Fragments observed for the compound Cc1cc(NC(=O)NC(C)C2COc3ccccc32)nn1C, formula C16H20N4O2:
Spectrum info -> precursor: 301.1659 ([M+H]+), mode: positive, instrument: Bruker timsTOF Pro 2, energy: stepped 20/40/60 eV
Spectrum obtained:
[91.055,100.0], [112.087,18.2], [119.086,8.8], [138.067,40.8], [147.081,71.5], [155.093,9.5], [164.107,7.1], [301.167,31.8]
Ion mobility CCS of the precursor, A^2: 172.7
